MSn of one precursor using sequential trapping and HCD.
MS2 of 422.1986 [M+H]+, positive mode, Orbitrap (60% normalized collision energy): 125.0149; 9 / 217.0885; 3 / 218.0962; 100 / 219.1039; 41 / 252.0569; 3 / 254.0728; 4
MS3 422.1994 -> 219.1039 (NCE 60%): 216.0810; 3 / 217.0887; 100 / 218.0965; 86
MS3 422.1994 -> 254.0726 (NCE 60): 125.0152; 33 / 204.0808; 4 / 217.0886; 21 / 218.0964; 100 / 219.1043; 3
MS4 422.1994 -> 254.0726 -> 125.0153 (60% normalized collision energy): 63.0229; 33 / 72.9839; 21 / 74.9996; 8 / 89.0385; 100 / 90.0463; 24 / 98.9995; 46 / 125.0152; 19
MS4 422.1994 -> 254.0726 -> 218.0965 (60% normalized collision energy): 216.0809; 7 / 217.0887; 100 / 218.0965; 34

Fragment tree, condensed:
C25H29ClN3O+ -(C9H16ClN2O)-> C16H13N+
C25H29ClN3O+ -(C9H16N2O)-> C16H13ClN+ -(C9H7N)-> C7H6Cl+
C25H29ClN3O+ -(C9H16N2O)-> C16H13ClN+ -(ClH)-> C16H12N+
Determine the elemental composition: C25H28ClN3O
Q: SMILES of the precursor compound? O=C(NC1CC1)C1CCN(Cc2cc3ccccc3n2Cc2cccc(Cl)c2)CC1
Which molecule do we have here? 1-({1-[(3-CHLOROPHENYL)METHYL]-1H-INDOL-2-YL}METHYL)-N-CYCLOPROPYLPIPERIDINE-4-CARBOXAMIDE
